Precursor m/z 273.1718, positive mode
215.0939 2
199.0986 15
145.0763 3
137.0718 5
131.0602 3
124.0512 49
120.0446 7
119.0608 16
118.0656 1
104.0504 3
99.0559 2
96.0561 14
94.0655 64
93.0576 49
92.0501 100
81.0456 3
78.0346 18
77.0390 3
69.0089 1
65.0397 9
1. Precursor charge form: [M+H]+
2. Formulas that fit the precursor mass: C12H21FN4O2 (-1.2 ppm), C15H20N4O (+3.0 ppm), C15H28S2 (+4.7 ppm), C14H24O5 (+7.9 ppm); 11 CHNOPSFCl formulas within 10 ppm
3. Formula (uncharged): C15H20N4O
4. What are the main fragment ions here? 199.0986 C11H11N4+; 124.0512 C5H6N3O+; 119.0608 C7H7N2+; 96.0561 C4H6N3+; 94.0655 C6H8N+; 93.0576 C6H7N+; 92.0501 C6H6N+; 78.0346 C5H4N+
5. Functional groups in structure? amide; pyridine; pyrazole
6. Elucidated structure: CCC(C)n1nc(NC(=O)c2cncc(C)c2)cc1C
7. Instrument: Bruker timsTOF Pro 2
8. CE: 60 eV
9. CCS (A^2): 169.0
